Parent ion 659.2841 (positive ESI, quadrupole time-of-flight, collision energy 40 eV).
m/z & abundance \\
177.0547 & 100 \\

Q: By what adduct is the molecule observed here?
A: [2M+H]+
Q: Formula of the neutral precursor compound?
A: C17H19N3O4
Q: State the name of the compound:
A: 2-(2,3-dihydro-1-benzofuran-5-yl)-2-[(3-propyl-1H-pyrazol-5-yl)formamido]acetic acid
Q: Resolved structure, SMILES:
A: CCCc1cc(C(=O)NC(C(=O)O)c2ccc3c(c2)CCO3)[nH]n1
